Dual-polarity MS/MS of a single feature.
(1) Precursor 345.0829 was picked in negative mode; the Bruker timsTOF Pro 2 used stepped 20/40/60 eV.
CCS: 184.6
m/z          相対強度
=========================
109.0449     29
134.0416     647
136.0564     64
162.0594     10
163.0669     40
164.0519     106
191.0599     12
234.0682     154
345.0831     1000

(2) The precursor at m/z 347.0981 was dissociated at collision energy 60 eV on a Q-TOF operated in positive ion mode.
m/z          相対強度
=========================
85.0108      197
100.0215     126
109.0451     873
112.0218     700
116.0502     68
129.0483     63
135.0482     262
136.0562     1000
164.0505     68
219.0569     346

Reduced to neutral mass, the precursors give 346.0902 from 345.0829 as [M-H]-, 346.0908 from 347.0981 as [M+H]+.
Formula: C16H15FN4O2S
Fragments: from the [M+H]+ precursor, 219.0569 C11H8FN2O2+, 129.0483 C5H9N2S+, 112.0218 C5H6NS+, 109.0451 C7H6F+, 100.0215 C4H6NS+
Smiles: Cc1cc(F)ccc1-n1cc(O)c(C(=O)NCCc2cscn2)n1
Name: 1-(4-fluoro-2-methylphenyl)-4-hydroxy-N-[2-(1,3-thiazol-4-yl)ethyl]-1H-pyrazole-3-carboxamide
